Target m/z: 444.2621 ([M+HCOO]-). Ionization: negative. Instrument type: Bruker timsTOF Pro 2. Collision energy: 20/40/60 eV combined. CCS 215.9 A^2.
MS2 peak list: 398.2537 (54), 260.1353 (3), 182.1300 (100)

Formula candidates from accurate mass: C22H33N5O2 (+1.2 ppm), C21H38ClN3O2 (-3.4 ppm), C15H38FN7S2 (+6.2 ppm); 30 CHNOPSFCl formulas within 10 ppm. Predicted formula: C22H33N5O2. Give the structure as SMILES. CC(C)N1C(=O)NC2CN(C(=O)NC3CCCN(Cc4ccccc4)C3)CCC21.
